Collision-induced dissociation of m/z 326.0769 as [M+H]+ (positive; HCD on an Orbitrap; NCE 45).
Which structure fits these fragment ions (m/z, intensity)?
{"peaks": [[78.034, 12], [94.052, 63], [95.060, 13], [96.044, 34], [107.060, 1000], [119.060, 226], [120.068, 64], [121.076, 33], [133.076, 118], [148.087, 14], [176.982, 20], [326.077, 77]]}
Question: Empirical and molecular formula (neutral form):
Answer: C14H13F2N3O2S
Question: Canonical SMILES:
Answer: O=S(=O)(NC1CN(c2ccccn2)C1)c1cc(F)cc(F)c1
Question: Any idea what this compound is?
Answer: 3,5-difluoro-N-[1-(pyridin-2-yl)azetidin-3-yl]benzene-1-sulfonamide
